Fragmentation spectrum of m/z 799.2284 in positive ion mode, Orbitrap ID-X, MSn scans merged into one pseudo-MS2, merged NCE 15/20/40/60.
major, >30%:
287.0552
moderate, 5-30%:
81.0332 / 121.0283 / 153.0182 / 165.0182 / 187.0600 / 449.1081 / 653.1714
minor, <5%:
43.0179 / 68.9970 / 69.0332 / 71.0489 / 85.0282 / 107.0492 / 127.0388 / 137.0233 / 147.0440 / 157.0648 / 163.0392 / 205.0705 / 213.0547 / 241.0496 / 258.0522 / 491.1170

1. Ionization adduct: [M+H]+
2. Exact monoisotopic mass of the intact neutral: 798.2219
3. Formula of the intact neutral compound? C35H42O21
4. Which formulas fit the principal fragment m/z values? 653.1714 C29H33O17+; 449.1081 C21H21O11+; 287.0552 C15H11O6+; 153.0182 C7H5O4+; 121.0283 C7H5O2+
5. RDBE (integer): 15
6. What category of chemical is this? Phenylpropanoids and polyketides > Flavonoids > Flavonoid glycosides
7. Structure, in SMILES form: C1(Oc2c(-c3ccc(O)cc3)oc3cc(OC4OC(CO)C(O)C(O)C4O)cc(O)c3c2=O)OC(COC(C)=O)C(O)C(O)C1OC1OC(C)C(O)C(O)C1O
